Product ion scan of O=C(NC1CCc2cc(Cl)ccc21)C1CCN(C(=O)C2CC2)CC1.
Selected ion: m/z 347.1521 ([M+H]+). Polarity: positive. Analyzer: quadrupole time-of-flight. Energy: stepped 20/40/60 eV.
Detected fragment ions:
LOW ABUNDANCE (<5%): 69.0331 / 84.0809 / 152.1070
LESS ABUNDANT (5-30%): 112.0760 / 129.1027 / 180.1025 / 347.1524
ABUNDANT (>30%): 115.0544 / 116.0623 / 151.0314 / 197.1294
Ion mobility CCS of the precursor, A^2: 184.0
